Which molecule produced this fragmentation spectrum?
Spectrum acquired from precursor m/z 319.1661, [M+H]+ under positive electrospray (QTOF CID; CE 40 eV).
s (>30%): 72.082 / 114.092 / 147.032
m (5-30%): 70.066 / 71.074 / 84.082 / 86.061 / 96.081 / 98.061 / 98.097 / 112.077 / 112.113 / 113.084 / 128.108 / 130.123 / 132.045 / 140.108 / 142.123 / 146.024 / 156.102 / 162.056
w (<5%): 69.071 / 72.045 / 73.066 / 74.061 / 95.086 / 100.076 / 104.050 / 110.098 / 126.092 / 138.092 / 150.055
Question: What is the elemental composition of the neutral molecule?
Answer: C17H22N2O4
Question: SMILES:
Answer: COc1cc(C#N)ccc1OCC(=O)N1CC(C)(C)OCC1C
Question: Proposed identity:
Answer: 3-methoxy-4-{2-oxo-2-[(5S)-2,2,5-trimethylmorpholin-4-yl]ethoxy}benzonitrile
